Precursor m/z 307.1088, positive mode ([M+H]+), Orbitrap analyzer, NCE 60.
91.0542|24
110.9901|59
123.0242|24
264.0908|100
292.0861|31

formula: C18H14N2O3
precursor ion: C18H15N2O3+
fragments: 292.0861 C17H12N2O3+, 264.0908 C16H12N2O2+, 91.0542 C7H7+
smiles: COc1ccc(-c2nc3c(=O)n(C)c4ccccc4c3o2)cc1
